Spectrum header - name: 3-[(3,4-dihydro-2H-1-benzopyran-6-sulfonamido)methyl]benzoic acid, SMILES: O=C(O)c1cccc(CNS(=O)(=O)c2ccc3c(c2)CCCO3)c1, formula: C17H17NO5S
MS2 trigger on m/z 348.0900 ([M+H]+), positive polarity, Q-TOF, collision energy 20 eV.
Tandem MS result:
{Masse 106.067 Int. 5, Masse 134.060 Int. 100 [C8H8NO+], Masse 135.045 Int. 5 [C8H7O2+], Masse 197.027 Int. 3 [C9H9O3S+], Masse 348.093 Int. 3 [C17H18NO5S+]}
Ion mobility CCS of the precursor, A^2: 189.7
